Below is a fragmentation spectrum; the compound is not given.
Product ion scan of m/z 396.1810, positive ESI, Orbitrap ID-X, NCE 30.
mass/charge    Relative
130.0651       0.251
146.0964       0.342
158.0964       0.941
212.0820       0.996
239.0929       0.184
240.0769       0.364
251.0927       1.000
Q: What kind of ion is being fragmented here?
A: [M+H]+
Q: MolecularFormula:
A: C24H21N5O
Q: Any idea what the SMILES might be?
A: O=C(c1cc(-c2cnc3[nH]ccc3c2)ccn1)N1CC2(CCC2)C1c1cccnc1
